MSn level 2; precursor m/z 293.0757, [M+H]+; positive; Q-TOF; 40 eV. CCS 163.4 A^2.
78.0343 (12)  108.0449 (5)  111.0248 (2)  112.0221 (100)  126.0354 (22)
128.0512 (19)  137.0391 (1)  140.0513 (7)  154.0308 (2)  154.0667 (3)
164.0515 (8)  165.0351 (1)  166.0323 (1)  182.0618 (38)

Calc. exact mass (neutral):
292.0682
Candidate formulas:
C14H13FN2O2S (+0.8 ppm), C13H18ClFO2S (-5.4 ppm), C8H18ClFN2O4S (+8.4 ppm), C9H19F2O4PS (-8.7 ppm); 54 CHNOPSFCl formulas within 10 ppm
Neutral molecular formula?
C14H13FN2O2S
Record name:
N-(2-fluoro-4-hydroxyphenyl)-3-(pyridin-2-ylsulfanyl)propanamide
What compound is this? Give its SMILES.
O=C(CCSc1ccccn1)Nc1ccc(O)cc1F
